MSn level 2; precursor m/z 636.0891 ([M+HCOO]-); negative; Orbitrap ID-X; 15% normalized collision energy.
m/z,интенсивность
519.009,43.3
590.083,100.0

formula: C23H26IN7O2S
fragments: 590.083 C23H25IN7O2S-
smiles: O=C(NCCCNc1nc(Nc2cccc(NC(=O)N3CCCC3)c2)ncc1I)c1cccs1
